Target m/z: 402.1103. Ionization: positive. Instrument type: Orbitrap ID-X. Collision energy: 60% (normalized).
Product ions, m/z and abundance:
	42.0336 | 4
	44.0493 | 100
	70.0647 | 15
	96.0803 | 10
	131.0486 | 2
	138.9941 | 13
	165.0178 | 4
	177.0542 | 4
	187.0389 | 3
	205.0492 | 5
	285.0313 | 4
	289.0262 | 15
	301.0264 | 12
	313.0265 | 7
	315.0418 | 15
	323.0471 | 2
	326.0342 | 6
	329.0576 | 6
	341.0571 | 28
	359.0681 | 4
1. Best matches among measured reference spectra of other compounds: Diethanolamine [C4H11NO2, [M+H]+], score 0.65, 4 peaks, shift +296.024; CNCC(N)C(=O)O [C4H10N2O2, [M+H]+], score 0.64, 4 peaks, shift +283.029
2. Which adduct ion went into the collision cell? [M+H]+
3. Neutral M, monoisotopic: 401.1030
4. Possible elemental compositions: C21H20ClNO5 (+0.1 ppm), C12H13F6N7O2 (-1.2 ppm), C15H12F5N7O (+1.7 ppm), C28H13F2N (+3.5 ppm), C12H24F4NO5PS (-4.7 ppm); 90 CHNOPSFCl formulas within 5 ppm
5. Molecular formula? C21H20ClNO5
6. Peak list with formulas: 341.0571 C19H14ClO4+; 315.0418 C17H12ClO4+; 289.0262 C15H10ClO4+; 70.0647 C4H8N+; 44.0493 C2H6N+
7. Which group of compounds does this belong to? Phenylpropanoids and polyketides > Flavonoids > Flavones
8. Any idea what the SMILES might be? CN1CCC(c2c(O)cc(O)c3c(=O)cc(-c4ccccc4Cl)oc23)C1CO
9. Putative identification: riviciclib
